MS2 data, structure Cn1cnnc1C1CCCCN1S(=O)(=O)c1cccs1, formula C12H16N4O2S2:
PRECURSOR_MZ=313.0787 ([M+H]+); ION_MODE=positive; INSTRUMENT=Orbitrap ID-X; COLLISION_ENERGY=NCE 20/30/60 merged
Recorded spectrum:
**+++ (> 30 %)** 84.0554 146.9565 230.0304 313.0785
**++ (5–30 %)** 98.9895
**+ (≤ 5 %)** 166.0684
